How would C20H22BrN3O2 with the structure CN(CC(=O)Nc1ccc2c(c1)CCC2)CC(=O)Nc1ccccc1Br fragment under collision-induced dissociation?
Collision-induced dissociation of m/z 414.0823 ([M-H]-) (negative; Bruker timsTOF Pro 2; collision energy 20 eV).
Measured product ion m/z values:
78.9193[75] (Br-)
169.9608[999] (C6H5BrN-)
243.1136[287] (C14H15N2O2-)
414.0822[422] (C20H21BrN3O2-)
